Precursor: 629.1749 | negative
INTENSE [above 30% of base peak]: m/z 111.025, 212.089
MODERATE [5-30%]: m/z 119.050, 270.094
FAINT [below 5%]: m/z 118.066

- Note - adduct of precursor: [2M-H]-
- From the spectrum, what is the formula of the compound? C17H14FNO4
- Substructures: carboxylic acid; amide; benzene ring; aryl fluoride
- Elucidated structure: c12ccccc1N(C(=O)COc1ccc(F)cc1)CC2C(=O)O
- Name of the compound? 1-[2-(4-fluorophenoxy)acetyl]-2,3-dihydro-1H-indole-3-carboxylic acid
- Instrument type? Bruker timsTOF Pro 2
- Energy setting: 60 eV
- Collision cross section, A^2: 235.1
